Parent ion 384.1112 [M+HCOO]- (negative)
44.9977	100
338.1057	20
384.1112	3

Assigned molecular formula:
C19H18ClN3O
Assign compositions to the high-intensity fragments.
338.1057 C19H17ClN3O-
Give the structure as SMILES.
CC(NC(=O)Cc1cccn1-c1cccc(Cl)c1)c1cccnc1
Which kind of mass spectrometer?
Orbitrap ID-X
Energy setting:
20% (normalized)
